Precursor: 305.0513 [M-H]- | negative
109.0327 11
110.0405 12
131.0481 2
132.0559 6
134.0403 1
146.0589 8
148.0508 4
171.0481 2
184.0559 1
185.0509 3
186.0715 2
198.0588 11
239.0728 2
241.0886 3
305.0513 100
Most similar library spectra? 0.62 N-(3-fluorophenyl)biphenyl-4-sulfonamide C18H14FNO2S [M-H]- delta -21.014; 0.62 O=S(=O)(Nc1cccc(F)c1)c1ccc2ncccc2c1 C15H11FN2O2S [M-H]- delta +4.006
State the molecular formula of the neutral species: C13H11FN4O2S
Determine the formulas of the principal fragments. 132.0559 C7H6N3-, 110.0405 C6H5FN-
SMILES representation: Cc1nnc2ccc(S(=O)(=O)Nc3ccc(F)cc3)cn12
MS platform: Orbitrap ID-X
Energy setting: merged NCE 20/60
